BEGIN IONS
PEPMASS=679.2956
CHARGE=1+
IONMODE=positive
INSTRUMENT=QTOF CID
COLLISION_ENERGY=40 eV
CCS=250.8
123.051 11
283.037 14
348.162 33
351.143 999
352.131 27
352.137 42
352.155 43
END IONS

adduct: [2M+Na]+
neutral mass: 328.1535
formula: C17H20N4O3
fragments: 351.143 C17H20N4NaO3+
name: 2-(3,5-dimethyl-1H-pyrazol-1-yl)ethyl 4-(2-oxoimidazolidin-1-yl)benzoate
smiles: Cc1cc(C)nn1CCOC(=O)c1ccc(N2CCNC2=O)cc1
